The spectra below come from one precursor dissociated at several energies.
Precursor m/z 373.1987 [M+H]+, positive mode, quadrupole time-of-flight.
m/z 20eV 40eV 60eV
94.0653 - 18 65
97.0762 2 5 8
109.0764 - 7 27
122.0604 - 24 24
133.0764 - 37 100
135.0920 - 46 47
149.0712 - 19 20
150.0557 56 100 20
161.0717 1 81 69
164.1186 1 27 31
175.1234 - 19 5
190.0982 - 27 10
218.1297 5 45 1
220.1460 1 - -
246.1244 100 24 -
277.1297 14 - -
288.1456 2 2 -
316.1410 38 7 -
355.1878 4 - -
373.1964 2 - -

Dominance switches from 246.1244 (C13H16N3O2+) to 133.0764 (C8H9N2+) across the collision energy range.
FRAGMENTS: 316.1410 C15H18N5O3+; 277.1297 C13H17N4O3+; 246.1244 C13H16N3O2+; 218.1297 C12H16N3O+; 190.0982 C10H12N3O+; 175.1234 C11H15N2+; 164.1186 C9H14N3+; 161.0717 C9H9N2O+
FORMULA: C18H24N6O3
SMILES: CCc1nnc(CNC(=O)C2CC(=O)N(C3CC3)C2c2cnn(C)c2C)o1
